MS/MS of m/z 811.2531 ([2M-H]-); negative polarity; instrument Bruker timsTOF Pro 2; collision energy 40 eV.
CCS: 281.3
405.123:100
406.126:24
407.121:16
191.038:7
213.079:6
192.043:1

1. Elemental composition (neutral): C21H19ClN6O
2. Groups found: amide; benzene ring; pyrazole; aryl chloride
3. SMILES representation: Cc1nc(-c2ccc(C)c(NC(=O)c3cnn(-c4cccc(Cl)c4)c3C)c2)n[nH]1
